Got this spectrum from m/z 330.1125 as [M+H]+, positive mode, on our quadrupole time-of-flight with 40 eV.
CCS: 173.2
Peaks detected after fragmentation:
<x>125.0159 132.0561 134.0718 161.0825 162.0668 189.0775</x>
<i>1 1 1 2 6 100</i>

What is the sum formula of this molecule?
C16H16ClN5O
Give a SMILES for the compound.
Cc1nn(C)c(-n2cccn2)c1C(=O)NCc1ccccc1Cl
